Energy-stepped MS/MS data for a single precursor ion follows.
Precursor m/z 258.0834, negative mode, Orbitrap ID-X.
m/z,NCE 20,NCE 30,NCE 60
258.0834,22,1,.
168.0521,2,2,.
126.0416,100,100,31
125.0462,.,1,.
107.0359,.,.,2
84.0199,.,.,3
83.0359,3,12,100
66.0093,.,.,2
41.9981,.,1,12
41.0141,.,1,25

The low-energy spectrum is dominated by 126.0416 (C3H4N5O-), the high-energy spectrum by 83.0359 (C2H3N4-).
Adduct	[M-H]-
Formula	C8H13N5O5
Smiles	Nc1nc(N)n(C2OC(CO)C(O)C2O)c(=O)n1
Name	6-Amino-5-azacytidine
